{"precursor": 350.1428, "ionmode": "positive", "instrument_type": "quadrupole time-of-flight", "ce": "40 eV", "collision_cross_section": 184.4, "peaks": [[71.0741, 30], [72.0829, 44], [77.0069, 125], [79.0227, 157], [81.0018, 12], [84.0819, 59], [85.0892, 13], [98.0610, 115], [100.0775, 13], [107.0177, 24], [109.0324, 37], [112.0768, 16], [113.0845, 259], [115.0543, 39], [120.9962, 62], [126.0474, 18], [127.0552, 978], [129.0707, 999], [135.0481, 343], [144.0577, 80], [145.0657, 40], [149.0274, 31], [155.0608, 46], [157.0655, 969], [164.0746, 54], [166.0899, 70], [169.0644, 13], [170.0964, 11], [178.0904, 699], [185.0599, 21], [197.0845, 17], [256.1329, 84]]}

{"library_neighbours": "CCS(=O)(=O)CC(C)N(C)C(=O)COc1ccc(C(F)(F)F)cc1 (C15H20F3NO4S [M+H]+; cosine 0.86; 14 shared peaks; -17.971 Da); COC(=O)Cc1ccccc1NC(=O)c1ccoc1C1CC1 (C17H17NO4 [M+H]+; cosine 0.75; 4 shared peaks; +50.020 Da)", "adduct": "[M+H]+", "formula": "C18H23NO4S", "precursor_ion": "C18H24NO4S+", "fragments": "178.0904 C7H16NO2S+, 157.0655 C11H9O+, 135.0481 C5H11O2S+, 129.0707 C10H9+, 127.0552 C10H7+", "smiles": "CCS(=O)(=O)CC(C)N(C)C(=O)COc1ccc2ccccc2c1"}
